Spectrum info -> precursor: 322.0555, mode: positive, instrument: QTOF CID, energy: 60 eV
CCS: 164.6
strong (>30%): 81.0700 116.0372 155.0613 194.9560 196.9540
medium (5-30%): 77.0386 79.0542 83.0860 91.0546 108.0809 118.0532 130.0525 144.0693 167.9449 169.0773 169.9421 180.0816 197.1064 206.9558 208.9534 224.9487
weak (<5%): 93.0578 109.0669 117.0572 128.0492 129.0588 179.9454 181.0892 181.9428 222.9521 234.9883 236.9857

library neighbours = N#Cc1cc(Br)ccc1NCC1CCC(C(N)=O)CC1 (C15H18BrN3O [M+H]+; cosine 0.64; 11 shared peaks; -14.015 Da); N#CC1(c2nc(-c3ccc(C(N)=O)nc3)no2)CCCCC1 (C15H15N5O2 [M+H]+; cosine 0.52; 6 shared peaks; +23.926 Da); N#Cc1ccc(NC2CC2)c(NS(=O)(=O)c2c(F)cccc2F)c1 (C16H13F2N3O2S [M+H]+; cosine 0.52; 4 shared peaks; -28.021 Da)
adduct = [M+H]+
formula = C14H16BrN3O
precursor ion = C14H17BrN3O+
smiles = N#Cc1cc(Br)ccc1NC1CCCC(C(N)=O)C1
